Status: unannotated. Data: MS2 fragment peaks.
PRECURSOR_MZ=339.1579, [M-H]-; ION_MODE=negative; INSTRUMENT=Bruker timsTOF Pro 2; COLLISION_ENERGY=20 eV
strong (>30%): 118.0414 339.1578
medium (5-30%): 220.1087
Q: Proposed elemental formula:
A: C17H20N6O2
Q: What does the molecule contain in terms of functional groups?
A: amide; benzene ring; pyrazole
Q: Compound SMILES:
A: CC1Cc2c(C(=O)NCCn3nnc4ccccc43)n[nH]c2C(C)O1
